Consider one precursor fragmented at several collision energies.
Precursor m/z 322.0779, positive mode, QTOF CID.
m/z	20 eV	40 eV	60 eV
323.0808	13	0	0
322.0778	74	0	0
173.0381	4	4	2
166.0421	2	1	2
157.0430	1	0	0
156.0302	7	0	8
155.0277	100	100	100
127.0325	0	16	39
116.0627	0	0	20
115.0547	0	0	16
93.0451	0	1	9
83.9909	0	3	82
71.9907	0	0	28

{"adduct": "[M+H]+", "formula": "C15H16ClN3OS", "smiles": "c12ccc(Cl)cc1CCN(C(=O)c1csc(NCC)n1)C2"}
